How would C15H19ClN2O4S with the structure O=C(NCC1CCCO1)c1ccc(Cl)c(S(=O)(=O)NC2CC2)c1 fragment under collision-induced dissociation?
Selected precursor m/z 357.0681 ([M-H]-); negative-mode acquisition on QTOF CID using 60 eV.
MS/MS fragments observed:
63.9619	40
64.9701	9
109.9914	2
114.0348	8
119.0508	2
120.0114	14
130.0648	19
155.0621	3
158.0597	3
185.0714	30
193.0200	100
221.0443	3
228.0895	3
228.0924	3
228.0954	2
229.0940	3
249.0279	2
249.0320	5
249.0392	3
279.0478	2
CCS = 181.2
